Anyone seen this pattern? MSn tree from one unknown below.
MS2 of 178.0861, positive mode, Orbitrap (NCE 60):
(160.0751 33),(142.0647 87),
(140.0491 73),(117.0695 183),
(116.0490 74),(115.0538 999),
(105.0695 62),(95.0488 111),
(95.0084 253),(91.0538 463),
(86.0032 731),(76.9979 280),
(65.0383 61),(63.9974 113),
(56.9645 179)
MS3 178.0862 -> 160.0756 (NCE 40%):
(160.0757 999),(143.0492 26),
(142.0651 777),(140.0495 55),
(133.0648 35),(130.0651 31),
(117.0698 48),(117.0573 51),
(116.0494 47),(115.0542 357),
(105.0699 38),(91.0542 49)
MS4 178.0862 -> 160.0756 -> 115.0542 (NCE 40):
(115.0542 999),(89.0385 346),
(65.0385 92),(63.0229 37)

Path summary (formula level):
C10H12NO2+ -(H2O)-> C10H10NO+ -(CH3NO)-> C9H7+
Q: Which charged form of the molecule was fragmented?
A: [M+H]+
Q: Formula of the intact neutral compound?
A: C10H11NO2
Q: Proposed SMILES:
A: O=C(O)c1cccc2c1CCNC2
